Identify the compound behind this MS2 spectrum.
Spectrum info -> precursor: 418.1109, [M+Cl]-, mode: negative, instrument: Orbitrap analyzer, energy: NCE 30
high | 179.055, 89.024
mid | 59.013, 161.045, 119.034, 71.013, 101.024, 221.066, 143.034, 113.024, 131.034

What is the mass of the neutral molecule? 383.1428
Can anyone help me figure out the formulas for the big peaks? 221.066 C8H13O7-; 179.055 C6H11O6-; 161.045 C6H9O5-; 119.034 C4H7O4-; 101.024 C4H5O3-; 89.024 C3H5O3-; 71.013 C3H3O2-; 59.013 C2H3O2-
m/z 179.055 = C6H11O6-
Diagnostic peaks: 113.024 = hexuronic-acid or hexose ring fragment, 59.013 = acetate or sugar cross-ring ion
Formula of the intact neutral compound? C14H25NO11
Degrees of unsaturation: 3
Assigned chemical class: Organooxygen compounds
SMILES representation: CC(=O)NC1C(O)OC(CO)C(OC2OC(CO)C(O)C(O)C2O)C1O
Annotated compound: N-acetyllactosamine
